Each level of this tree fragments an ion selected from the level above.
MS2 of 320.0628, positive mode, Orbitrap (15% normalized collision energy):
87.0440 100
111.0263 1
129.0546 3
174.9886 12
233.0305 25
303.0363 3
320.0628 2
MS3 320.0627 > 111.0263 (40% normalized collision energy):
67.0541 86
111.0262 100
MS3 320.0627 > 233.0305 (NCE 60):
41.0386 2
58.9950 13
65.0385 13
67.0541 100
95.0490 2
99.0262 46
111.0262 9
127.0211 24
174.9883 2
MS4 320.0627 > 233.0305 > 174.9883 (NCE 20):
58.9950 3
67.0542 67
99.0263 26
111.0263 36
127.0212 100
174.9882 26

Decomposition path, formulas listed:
C12H18NO5S2+ -(C6H11NO5S)-> C6H7S+
Selected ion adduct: [M+H]+
Determine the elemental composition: C12H17NO5S2
What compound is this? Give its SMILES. Cc1cc(S(=O)(=O)NC(=O)CC2OCCCO2)sc1C
